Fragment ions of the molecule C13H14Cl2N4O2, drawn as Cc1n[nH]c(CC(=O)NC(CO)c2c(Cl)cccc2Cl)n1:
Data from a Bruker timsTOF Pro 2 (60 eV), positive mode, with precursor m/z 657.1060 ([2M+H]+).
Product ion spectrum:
{"mz": [123.067, 188.003, 188.987],
 "intensity": [100, 68, 77],
 "assignment": ["C5H7N4+", "C8H8Cl2N+", "C8H7Cl2O+"]}
